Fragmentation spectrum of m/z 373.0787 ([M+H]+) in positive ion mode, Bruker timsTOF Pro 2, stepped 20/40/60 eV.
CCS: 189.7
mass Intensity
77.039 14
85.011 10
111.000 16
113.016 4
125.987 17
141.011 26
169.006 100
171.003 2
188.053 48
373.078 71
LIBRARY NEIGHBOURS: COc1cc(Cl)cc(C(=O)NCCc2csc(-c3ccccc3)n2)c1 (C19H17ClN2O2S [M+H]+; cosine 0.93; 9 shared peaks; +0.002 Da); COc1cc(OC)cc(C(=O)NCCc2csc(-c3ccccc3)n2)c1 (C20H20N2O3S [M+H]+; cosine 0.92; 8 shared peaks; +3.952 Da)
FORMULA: C19H17ClN2O2S
FRAGMENTS: 188.053 C11H10NS+, 141.011 C7H6ClO+, 125.987 C6H3ClO+
DIAGNOSTIC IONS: 77.039 = phenyl
SMILES: COc1cc(C(=O)NCCc2csc(-c3ccccc3)n2)ccc1Cl
NAME: 4-chloro-3-methoxy-N-[2-(2-phenyl-1,3-thiazol-4-yl)ethyl]benzamide
